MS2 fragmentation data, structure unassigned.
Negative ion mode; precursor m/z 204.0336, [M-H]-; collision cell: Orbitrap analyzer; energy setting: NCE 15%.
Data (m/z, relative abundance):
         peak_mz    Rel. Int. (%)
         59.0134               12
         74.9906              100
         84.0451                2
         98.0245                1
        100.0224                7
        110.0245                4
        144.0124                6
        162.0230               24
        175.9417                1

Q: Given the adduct [M-H]-, what is the neutral mass? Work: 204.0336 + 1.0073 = 205.0409 Da.
How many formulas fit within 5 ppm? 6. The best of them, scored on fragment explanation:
C7H11NO4S 0.0 ppm, 99%
C5H5F2N5O2 -1.2 ppm, 30%
C6H9FN3O2P -3.7 ppm, 27%
C8H4FN5O +4.3 ppm, 19%
Annotation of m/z 74.9906 as C2H3OS- requires C7H11NO4S; C5H5F2N5O2 cannot supply it.
Best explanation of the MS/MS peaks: C7H11NO4S (0.0 ppm, RDBE 3).
Working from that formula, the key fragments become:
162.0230 C5H8NO3S-, loss of ketene (C2H2O)
144.0124 C5H6NO2S-, loss of C2H4O2
100.0224 C4H6NS-, loss of C3H4O4
74.9906 C2H3OS-, loss of C5H7NO3
59.0134 C2H3O2-, loss of C5H7NO2S; acetate or sugar cross-ring ion
Substructures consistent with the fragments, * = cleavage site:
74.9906 *SC(C)=O
59.0134 *C(*)C(=O)O
Which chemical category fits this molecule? Amino acids, peptides, and analogues
It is Dacisteine, C7H11NO4S; SMILES string CC(=O)NC(CSC(C)=O)C(=O)O.
